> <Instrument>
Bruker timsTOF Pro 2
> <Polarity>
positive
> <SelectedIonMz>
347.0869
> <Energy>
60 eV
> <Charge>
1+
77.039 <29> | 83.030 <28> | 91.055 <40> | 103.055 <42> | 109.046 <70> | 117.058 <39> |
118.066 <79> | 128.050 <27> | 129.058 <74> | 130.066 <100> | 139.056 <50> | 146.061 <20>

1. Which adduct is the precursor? [M+H]+
2. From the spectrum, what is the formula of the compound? C17H15FN2O3S
3. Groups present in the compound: methoxy, sulfonamide, benzene ring, pyridine, aryl fluoride
4. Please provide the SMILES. COc1cc(F)cc(CNS(=O)(=O)c2cnc3ccccc3c2)c1
5. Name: N-[(3-fluoro-5-methoxyphenyl)methyl]quinoline-3-sulfonamide
